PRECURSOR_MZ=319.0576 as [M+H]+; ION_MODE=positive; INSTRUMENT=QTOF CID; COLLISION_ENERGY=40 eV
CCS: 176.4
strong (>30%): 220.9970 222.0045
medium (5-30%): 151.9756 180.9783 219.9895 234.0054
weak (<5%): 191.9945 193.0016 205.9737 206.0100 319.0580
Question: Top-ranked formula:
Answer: C15H14N2O2S2
Question: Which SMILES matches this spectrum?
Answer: C=CCNC(=O)COc1cc2sc(C)nc2c2sccc12
